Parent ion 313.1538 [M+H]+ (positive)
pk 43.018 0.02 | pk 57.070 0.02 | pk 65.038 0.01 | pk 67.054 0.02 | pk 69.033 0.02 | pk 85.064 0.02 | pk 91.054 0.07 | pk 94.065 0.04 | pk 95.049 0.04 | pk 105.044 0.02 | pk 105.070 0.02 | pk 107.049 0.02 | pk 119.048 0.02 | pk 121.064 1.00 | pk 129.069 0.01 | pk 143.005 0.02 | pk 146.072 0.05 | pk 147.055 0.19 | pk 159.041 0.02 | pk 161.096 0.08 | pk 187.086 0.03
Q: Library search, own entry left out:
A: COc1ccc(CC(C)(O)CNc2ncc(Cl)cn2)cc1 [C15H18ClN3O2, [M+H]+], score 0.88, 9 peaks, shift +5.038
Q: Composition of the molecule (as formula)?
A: C18H20N2O3
Q: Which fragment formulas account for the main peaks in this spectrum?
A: 161.096 C11H13O+; 147.055 C8H7N2O+; 146.072 C10H10O+; 121.064 C8H9O+; 95.049 C6H7O+; 91.054 C7H7+
Q: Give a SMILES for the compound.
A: COc1ccc(CC(C)(O)CNc2nc3ccccc3o2)cc1
Q: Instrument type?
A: Orbitrap ID-X
Q: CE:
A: NCE 60
